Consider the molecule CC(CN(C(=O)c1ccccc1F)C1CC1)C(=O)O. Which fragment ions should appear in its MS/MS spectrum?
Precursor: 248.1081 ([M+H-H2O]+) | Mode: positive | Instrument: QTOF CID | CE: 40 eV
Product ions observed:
<75.023, 25> <C6H3+>
<95.030, 227> <C6H4F+>
<123.025, 999> <C7H4FO+>
